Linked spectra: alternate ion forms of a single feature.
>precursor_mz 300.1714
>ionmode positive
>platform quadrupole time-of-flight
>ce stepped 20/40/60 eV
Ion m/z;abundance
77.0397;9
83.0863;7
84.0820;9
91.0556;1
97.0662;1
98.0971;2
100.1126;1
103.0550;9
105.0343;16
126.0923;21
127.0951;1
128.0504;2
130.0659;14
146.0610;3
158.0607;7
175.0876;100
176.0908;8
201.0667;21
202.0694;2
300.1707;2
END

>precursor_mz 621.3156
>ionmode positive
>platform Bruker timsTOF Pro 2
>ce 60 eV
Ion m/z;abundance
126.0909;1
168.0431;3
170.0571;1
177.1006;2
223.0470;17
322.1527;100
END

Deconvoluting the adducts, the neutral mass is 299.1641 from 300.1714 as [M+H]+, 299.1632 from 621.3156 as [2M+Na]+.
Q: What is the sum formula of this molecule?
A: C17H21N3O2
Q: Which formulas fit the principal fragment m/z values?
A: from the [M+H]+ precursor, 201.0667 C11H9N2O2+, 175.0876 C10H11N2O+, 130.0659 C9H8N+, 126.0923 C7H12NO+, 77.0397 C6H5+
Q: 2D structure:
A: CC(C)C1CCN1C(=O)NCc1cc(-c2ccccc2)on1
Q: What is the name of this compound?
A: N-[(5-phenyl-1,2-oxazol-3-yl)methyl]-2-(propan-2-yl)azetidine-1-carboxamide
